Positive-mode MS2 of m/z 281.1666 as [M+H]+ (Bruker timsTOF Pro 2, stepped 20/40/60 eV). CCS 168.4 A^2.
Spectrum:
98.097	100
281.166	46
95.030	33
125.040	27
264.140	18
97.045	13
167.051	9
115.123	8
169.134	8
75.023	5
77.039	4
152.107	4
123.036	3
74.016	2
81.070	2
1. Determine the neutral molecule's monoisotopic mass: 280.1587
2. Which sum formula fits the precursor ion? C15H22FN2O2+
3. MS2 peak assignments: 264.140 C15H19FNO2+, 125.040 C7H6FO+, 98.097 C6H12N+, 97.045 C6H6F+, 95.030 C6H4F+
4. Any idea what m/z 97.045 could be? C6H6F+
5. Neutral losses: H3N (ammonia) to 264.140
6. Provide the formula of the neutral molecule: C15H21FN2O2
7. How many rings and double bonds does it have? 6
8. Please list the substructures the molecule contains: amide; primary amine; benzene ring; piperidine; aryl fluoride
9. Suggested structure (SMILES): CC1CC(N)CCN1C(=O)CCOc1ccc(F)cc1
10. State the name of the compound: 1-(4-amino-2-methylpiperidin-1-yl)-3-(4-fluorophenoxy)propan-1-one
